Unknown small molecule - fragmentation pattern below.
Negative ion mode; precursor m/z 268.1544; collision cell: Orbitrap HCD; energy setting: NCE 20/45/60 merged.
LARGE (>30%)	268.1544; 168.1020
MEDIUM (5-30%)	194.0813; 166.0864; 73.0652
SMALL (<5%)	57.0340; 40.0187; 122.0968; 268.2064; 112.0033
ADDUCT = [M-H]-
FRAGMENTS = 194.0813 C10H12NO3-, 168.1020 C9H14NO2-, 166.0864 C9H12NO2-
NEUTRAL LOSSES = C5H8O2 (C5H8O2 (Boc group as isobutene + CO2)) to 168.1020
FORMULA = C14H23NO4
SMILES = CC(C)(C)OC(=O)N1CC2(CCCC2)CC1C(=O)O
